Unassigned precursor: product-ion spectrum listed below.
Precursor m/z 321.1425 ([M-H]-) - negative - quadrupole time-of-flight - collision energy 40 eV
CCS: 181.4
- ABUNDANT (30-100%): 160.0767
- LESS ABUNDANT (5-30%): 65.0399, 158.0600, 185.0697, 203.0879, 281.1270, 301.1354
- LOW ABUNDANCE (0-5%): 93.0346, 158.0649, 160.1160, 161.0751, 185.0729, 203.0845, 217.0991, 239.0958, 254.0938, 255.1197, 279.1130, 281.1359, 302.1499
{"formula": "C17H20F2N2O2", "groups": "amide, lactam, benzene ring", "smiles": "CN1C(=O)CCc2cc(C(=O)NCC3CCCC3(F)F)ccc21"}
